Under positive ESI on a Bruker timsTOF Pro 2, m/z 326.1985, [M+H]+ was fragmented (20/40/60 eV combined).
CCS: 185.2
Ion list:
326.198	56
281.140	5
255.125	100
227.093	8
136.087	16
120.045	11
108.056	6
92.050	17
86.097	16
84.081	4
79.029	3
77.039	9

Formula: C18H23N5O
Smiles: CCN1CCCN(c2ccc(C(=O)Nc3ccccc3)nn2)CC1
